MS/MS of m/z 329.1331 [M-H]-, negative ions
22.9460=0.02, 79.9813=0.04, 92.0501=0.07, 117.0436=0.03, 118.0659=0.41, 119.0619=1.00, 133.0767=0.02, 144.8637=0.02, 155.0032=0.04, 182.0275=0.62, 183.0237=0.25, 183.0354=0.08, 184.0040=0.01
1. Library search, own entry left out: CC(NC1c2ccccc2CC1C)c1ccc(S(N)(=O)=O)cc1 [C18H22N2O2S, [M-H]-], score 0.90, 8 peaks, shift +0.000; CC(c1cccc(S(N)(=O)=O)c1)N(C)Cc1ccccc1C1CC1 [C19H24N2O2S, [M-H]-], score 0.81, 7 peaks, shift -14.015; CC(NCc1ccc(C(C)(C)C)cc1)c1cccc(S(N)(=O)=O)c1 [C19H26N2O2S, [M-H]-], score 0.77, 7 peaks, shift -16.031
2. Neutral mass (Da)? 330.1402
3. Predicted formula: C18H22N2O2S
4. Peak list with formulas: 183.0354 C8H9NO2S-; 182.0275 C8H8NO2S-; 155.0032 C6H5NO2S-; 118.0659 C8H8N-; 79.9813 H2NO2S-
5. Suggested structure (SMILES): CC(NC1CCCc2ccccc21)c1ccc(S(N)(=O)=O)cc1
6. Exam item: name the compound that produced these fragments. 4-{1-[(1,2,3,4-tetrahydronaphthalen-1-yl)amino]ethyl}benzene-1-sulfonamide
7. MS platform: Bruker timsTOF Pro 2
8. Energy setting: 60 eV
9. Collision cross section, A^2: 191.0
